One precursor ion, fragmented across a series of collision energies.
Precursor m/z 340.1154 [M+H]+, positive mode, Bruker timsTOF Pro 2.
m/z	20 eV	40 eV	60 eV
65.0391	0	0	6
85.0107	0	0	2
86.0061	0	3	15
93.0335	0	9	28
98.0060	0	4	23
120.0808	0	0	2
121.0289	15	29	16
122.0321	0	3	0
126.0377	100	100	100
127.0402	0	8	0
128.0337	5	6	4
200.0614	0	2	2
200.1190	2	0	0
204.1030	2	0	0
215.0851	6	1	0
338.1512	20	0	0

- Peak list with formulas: 126.0377 C6H8NS+; 86.0061 C3H4NS+
- Proposed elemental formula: C15H21N3O2S2
- Structure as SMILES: Cc1ccc(S(=O)(=O)NC(C)(C)c2nccs2)cc1N(C)C
